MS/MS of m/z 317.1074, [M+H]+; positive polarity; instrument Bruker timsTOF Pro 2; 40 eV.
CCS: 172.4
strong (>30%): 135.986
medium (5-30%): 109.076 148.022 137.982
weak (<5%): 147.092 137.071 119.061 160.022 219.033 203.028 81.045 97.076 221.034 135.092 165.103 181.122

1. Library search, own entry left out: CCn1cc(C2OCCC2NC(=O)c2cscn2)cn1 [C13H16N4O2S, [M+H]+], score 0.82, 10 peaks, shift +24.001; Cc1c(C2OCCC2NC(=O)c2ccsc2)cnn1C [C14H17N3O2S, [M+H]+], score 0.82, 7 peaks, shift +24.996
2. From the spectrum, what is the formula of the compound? C15H16N4O2S
3. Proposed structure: CCn1cc(C2OCCC2NC(=O)c2sccc2C#N)cn1
